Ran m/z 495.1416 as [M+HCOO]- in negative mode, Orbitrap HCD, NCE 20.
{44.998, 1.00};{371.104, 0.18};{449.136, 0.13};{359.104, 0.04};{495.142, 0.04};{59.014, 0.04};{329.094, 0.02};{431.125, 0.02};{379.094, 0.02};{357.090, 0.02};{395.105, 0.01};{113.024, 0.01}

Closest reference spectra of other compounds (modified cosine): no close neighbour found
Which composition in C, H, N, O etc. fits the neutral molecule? C23H27ClO7
Precursor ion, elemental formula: C24H28ClO9-
List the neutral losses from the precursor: CH2O2 (formic acid from the adduct) to 449.136
Based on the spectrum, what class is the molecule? Organic oxygen compounds > Organooxygen compounds > Carbohydrates and carbohydrate conjugates
Groups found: alcohol, benzene ring, aryl chloride
Molecular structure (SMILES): c1(Cc2cc(C3OC(CO)C(O)C(O)C3O)ccc2Cl)ccc(OC2CCOC2)cc1
What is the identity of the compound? Empagliflozin
